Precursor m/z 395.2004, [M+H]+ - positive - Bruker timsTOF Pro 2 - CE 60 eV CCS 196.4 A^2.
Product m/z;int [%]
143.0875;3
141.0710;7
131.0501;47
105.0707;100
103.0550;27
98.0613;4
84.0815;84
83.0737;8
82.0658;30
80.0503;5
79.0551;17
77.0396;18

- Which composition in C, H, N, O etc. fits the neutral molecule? C20H30N2O4S
- Structure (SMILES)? COCc1cccc(CC(=O)N2CCCC(S(=O)(=O)NC3CCCC3)C2)c1
